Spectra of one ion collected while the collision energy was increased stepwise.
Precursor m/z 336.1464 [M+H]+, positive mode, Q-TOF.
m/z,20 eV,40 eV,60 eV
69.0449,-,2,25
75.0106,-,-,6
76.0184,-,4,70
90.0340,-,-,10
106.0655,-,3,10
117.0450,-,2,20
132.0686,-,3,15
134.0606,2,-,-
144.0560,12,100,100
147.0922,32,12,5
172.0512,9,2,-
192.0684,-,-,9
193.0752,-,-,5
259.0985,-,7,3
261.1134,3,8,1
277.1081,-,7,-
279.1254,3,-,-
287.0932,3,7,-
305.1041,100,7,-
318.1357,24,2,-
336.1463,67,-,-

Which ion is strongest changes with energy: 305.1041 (C17H13N4O2+) at the low end, 144.0560 (C8H6N3+) at the high end.
Fragments	318.1357 C18H16N5O+, 305.1041 C17H13N4O2+, 147.0922 C9H11N2+, 144.0560 C8H6N3+, 132.0686 C8H8N2+, 117.0450 C7H5N2+, 90.0340 C6H4N+, 76.0184 C5H2N+
Formula	C18H17N5O2
Smiles	O=C(Nc1cccc(C(=O)NC)c1C)c1cc(-n2cccn2)ccn1
